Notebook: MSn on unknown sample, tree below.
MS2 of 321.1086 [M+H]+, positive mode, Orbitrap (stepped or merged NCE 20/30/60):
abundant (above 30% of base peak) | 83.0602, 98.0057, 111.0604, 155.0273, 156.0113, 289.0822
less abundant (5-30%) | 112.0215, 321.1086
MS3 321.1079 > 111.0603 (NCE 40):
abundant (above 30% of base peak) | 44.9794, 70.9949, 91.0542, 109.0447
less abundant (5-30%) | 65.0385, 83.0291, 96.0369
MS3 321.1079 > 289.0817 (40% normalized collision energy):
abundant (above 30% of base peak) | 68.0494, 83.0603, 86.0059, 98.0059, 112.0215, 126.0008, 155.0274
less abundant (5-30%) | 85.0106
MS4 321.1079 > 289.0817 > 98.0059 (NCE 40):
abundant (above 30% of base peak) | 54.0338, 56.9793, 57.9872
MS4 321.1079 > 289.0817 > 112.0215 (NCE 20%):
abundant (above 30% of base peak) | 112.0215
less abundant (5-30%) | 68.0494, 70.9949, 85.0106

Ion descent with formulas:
C13H19F2N2O3S+ -(C6H11FN2O3S)-> C7H8F+
C13H19F2N2O3S+ -(CH4O)-> C12H15F2N2O2S+ -(C8H11F2NO2)-> C4H4NS+
C13H19F2N2O3S+ -(CH4O)-> C12H15F2N2O2S+ -(C7H9F2NO2)-> C5H6NS+
Formula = C13H18F2N2O3S
Smiles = C(OC)c1ncc(C(=O)NCC2(O)CCC(F)(F)CC2)s1
